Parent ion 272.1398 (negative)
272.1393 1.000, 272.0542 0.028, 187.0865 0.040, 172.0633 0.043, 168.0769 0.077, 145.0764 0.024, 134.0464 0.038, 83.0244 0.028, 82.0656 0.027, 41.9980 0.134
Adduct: [M-H]-
Formula: C15H19N3O2
Diagnostic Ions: 41.9980 = cyanate
Smiles: CC(Nc1cc(=O)n(C(C)C)c(=O)[nH]1)c1ccccc1
Name: Mavacamten
Instrument: Orbitrap ID-X
Collision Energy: stepped or merged NCE 20/45/60
